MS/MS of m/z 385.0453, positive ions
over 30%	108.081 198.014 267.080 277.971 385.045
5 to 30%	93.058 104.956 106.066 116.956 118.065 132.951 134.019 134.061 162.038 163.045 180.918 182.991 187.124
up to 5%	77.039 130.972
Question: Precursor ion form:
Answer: [M+H]+
Question: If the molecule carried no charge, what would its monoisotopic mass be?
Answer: 384.0369
Question: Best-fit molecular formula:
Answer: C16H17ClN2O3S2
Question: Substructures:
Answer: amide; sulfonamide; benzene ring; pyrrolidine; thiophene; aryl chloride
Question: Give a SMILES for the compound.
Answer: CN(C(=O)C1CCN(S(=O)(=O)c2sccc2Cl)C1)c1ccccc1
Question: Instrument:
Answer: Bruker timsTOF Pro 2
Question: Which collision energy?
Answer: 20/40/60 eV combined
Question: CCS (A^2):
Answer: 182.4
